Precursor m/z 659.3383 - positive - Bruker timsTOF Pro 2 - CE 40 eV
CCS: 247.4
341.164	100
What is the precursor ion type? [2M+Na]+
State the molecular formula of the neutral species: C18H23FN2O2
Annotate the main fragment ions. 341.164 C18H23FN2NaO2+
